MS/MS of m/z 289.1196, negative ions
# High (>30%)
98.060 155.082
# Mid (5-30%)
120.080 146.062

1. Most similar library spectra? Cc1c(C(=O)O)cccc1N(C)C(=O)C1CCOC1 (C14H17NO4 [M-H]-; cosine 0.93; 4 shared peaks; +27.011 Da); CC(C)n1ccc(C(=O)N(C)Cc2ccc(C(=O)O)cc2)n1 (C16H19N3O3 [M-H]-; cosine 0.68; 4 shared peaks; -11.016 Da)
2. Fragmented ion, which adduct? [M-H]-
3. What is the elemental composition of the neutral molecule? C15H18N2O4
4. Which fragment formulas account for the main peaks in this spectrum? 155.082 C7H11N2O2-; 146.062 C9H8NO-; 120.080 C8H10N-; 98.060 C5H8NO-
5. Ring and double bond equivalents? 8
6. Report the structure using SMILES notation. C1(C(=O)NC)(C(=O)N(C)Cc2ccc(C(=O)O)cc2)CC1
7. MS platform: Bruker timsTOF Pro 2
8. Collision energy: 40 eV
9. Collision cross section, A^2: 183.8
